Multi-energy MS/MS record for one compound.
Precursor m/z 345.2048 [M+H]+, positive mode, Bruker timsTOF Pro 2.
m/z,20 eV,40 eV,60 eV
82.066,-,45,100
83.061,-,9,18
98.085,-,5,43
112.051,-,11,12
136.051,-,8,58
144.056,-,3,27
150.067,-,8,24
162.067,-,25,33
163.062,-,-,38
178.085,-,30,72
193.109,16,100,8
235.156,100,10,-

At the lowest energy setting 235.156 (C12H19N4O+) is the base peak; at the highest, 82.066 (C5H8N+) is.
Which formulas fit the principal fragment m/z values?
235.156 C12H19N4O+, 193.109 C9H13N4O+, 163.062 C7H7N4O+, 162.067 C8H8N3O+, 150.067 C7H8N3O+, 144.056 C8H6N3+, 136.051 C6H6N3O+, 112.051 C4H6N3O+
Elemental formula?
C17H24N6O2
Connectivity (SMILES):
CC(C)Oc1nccnc1N1CCN(C)C(c2nc(C3CC3)no2)C1
Name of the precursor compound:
2-[3-(3-cyclopropyl-1,2,4-oxadiazol-5-yl)-4-methylpiperazin-1-yl]-3-(propan-2-yloxy)pyrazine
